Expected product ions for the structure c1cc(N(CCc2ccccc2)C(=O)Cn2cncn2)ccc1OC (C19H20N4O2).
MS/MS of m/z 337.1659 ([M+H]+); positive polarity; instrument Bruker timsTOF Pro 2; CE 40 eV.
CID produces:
77.0397 71 C6H5+
79.0554 87 C6H7+
103.0551 107 C8H7+
105.0711 999 C8H9+
117.0710 138
118.0657 64 C8H8N+
122.0609 57 C7H8NO+
133.0529 115 C6H5N4+
136.0767 643 C8H10NO+
148.0766 515 C9H10NO+
164.0713 89 C9H10NO2+
240.1391 140 C16H18NO+
CCS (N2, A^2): 184.6
